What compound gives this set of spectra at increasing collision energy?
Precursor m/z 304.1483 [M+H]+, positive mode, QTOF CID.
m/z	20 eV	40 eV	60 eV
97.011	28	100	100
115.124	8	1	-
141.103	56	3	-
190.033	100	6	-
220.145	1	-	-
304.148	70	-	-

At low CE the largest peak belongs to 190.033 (C10H8NOS+); by high CE, 97.011 (C5H5S+) is largest.
{"fragments": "190.033 C10H8NOS+; 141.103 C7H13N2O+; 97.011 C5H5S+", "formula": "C16H21N3OS", "smiles": "CNCC1CCN(C(=O)c2cccn2Cc2cccs2)C1", "name": "methyl[(1-{1-[(thiophen-2-yl)methyl]-1H-pyrrole-2-carbonyl}pyrrolidin-3-yl)methyl]amine"}
